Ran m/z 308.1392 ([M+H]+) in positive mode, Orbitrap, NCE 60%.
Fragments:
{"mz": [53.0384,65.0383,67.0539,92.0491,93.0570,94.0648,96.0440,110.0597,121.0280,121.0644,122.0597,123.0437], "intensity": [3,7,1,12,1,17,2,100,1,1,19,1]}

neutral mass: 307.1321
precursor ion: C18H18N3O2+
formula: C18H17N3O2
groups: amide, methoxy, benzene ring, pyridine
smiles: COc1ncccc1CN(C)C(=O)c1nccc2ccccc12
name: N-[(2-METHOXYPYRIDIN-3-YL)METHYL]-N-METHYLISOQUINOLINE-1-CARBOXAMIDE
